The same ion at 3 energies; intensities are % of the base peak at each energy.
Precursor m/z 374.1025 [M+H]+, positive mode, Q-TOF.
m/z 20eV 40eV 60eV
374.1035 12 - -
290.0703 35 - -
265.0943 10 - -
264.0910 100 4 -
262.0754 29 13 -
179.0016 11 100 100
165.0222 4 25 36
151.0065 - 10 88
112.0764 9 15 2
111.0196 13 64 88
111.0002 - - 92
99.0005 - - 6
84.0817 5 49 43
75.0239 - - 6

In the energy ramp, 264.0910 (C13H15ClN3O+) starts as the base peak and 179.0016 (C8H4ClN2O+) ends as it.
{"fragments": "290.0703 C14H13ClN3O2+; 264.0910 C13H15ClN3O+; 262.0754 C13H13ClN3O+; 179.0016 C8H4ClN2O+; 165.0222 C8H6ClN2+; 151.0065 C7H4ClN2+; 112.0764 C6H10NO+; 111.0196 C4H3N2O2+", "formula": "C17H16ClN5O3", "smiles": "O=C(Nc1ccon1)N1CCCC(c2nc(-c3ccc(Cl)cc3)no2)C1"}
